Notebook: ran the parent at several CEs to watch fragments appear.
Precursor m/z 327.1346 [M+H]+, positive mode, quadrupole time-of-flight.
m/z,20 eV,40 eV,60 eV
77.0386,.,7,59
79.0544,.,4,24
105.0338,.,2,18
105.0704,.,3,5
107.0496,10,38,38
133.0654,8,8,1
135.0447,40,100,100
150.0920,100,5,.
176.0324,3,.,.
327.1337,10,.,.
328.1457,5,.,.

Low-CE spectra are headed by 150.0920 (C9H12NO+); high-CE spectra are headed by 135.0447 (C8H7O2+).
Q: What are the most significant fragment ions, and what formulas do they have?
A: 150.0920 C9H12NO+; 135.0447 C8H7O2+; 107.0496 C7H7O+; 105.0338 C7H5O+; 79.0544 C6H7+; 77.0386 C6H5+
Q: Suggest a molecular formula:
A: C18H18N2O4
Q: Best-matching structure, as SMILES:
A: O=C(NCc1ccc2c(c1)OCO2)NCC1Cc2ccccc2O1
Q: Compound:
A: 1-[(1,3-dioxaindan-5-yl)methyl]-3-[(2,3-dihydro-1-benzofuran-2-yl)methyl]urea
